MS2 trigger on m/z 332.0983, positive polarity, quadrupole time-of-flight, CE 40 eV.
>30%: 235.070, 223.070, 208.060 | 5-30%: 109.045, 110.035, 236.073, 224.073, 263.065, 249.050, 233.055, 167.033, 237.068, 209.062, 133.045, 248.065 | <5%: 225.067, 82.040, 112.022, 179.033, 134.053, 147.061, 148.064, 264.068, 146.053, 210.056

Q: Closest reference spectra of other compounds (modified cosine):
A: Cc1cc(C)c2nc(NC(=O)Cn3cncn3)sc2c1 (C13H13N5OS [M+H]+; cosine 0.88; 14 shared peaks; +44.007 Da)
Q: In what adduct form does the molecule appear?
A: [M+H]+
Q: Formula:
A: C15H14FN5OS
Q: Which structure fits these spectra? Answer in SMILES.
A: C(=O)(Cn1cncn1)Nc1nc(C)c(Cc2cccc(F)c2)s1
Q: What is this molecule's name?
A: N-{5-[(3-fluorophenyl)methyl]-4-methyl-1,3-thiazol-2-yl}-2-(1H-1,2,4-triazol-1-yl)acetamide
